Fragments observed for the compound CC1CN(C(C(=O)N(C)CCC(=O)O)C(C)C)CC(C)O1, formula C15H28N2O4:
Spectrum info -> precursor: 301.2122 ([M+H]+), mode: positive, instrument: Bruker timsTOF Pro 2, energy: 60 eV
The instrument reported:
- Abundant: 114.0921 [C6H12NO+],170.1551 [C10H20NO+]
- Less abundant: 68.0500 [C4H6N+],70.0661 [C4H8N+],81.0578 [C5H7N+],82.0653 [C5H8N+],86.0973 [C5H12N+],94.0669 [C6H8N+],96.0811 [C6H10N+],98.0968 [C6H12N+],112.1130 [C7H14N+],140.1078 [C8H14NO+],155.1312 [C9H17NO+]
- Low abundance: 95.0860 [C7H11+],112.0760 [C6H10NO+],126.1287 [C8H16N+]
